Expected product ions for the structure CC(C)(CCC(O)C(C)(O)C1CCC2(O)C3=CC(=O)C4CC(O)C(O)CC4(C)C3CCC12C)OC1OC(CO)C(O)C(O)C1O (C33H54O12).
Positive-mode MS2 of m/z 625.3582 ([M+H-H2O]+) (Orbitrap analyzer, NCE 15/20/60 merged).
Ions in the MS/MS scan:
big peaks [>30%]	445.2948, 427.2846, 301.1801
mid-size peaks [5-30%]	463.3053, 409.2739, 329.2106, 303.1956, 283.1700, 197.1326, 173.0963, 163.0391, 143.1065, 99.0802, 81.0697, 69.0696
small peaks [<5%]	353.2113, 265.1584, 225.1276, 145.1010, 109.1011
